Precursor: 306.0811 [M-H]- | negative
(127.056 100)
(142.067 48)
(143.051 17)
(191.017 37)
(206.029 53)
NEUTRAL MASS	307.0878
FORMULA	C15H17NO4S
FRAGMENTS	206.029 C10H8NO2S-; 191.017 C10H7O2S-; 127.056 C10H7-
SMILES	CC(C)C(NS(=O)(=O)c1ccc2ccccc2c1)C(=O)O
INSTRUMENT	Bruker timsTOF Pro 2
COLLISION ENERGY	40 eV
CCS	170.7
